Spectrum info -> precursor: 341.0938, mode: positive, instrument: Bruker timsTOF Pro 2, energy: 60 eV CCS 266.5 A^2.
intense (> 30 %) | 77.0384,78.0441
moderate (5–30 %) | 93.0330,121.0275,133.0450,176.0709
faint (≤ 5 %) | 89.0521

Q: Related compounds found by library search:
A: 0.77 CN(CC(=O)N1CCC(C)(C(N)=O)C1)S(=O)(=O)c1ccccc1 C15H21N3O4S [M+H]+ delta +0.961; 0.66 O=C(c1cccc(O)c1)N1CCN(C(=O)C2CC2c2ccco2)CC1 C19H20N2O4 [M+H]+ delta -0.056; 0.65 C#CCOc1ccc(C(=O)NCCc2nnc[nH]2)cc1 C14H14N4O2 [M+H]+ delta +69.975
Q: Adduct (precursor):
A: [M+Na]+
Q: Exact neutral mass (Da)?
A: 318.1038
Q: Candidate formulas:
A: C16H18N2O3S (+2.4 ppm), C14H20F2N2S2 (+3.1 ppm), C9H21ClFN4O3P (+6.9 ppm); 66 CHNOPSFCl formulas within 10 ppm
Q: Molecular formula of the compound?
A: C16H18N2O3S
Q: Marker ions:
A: 77.0384 = phenyl
Q: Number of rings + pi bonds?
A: 9
Q: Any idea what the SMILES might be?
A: CC(C)c1nc(C(=O)NCC(C(=O)O)c2ccccc2)cs1
